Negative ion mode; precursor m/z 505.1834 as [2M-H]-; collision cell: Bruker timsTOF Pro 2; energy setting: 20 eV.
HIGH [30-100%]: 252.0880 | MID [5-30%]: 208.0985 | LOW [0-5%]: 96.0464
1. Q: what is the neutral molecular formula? C12H15NO5
2. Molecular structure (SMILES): O=C(CC1CCOC1)NCc1ccc(C(=O)O)o1
3. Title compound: 5-{[2-(oxolan-3-yl)acetamido]methyl}furan-2-carboxylic acid
